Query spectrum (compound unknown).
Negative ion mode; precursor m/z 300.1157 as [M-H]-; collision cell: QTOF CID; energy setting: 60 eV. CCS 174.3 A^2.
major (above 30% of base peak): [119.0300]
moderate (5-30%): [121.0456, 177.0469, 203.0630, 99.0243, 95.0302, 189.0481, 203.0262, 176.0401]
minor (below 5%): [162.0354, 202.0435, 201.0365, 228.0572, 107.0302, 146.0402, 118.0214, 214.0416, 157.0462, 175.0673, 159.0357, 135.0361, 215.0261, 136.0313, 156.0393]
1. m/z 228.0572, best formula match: C15H6N3-
2. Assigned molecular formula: C16H16FN3O2
3. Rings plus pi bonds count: 10
4. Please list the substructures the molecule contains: amide, benzene ring, pyrazole, aryl fluoride, alkyne
5. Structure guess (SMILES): C#CCNC(=O)c1c(-c2ccc(F)cc2)[nH]n(C(C)C)c1=O
